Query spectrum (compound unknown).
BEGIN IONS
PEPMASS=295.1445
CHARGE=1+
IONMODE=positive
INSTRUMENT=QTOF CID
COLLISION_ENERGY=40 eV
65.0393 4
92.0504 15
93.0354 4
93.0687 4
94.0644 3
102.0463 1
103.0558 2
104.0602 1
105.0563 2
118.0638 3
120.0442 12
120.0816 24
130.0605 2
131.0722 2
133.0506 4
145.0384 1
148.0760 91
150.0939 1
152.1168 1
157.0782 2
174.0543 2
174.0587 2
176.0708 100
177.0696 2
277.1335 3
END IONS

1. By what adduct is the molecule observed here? [M+H-2H2O]+
2. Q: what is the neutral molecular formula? C18H22N2O4
3. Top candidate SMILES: C(=O)(C1CCC(C(=O)O)C1)N1CCNC(=O)CC1c1ccccc1
